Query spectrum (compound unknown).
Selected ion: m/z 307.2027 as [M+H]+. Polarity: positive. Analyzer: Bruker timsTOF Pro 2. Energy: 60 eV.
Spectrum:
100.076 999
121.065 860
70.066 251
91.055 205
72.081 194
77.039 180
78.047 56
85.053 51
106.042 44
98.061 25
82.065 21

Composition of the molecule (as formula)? C17H26N2O3. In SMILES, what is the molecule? COc1ccc(CC(C)CNC(=O)C2CN(C)CCO2)cc1.
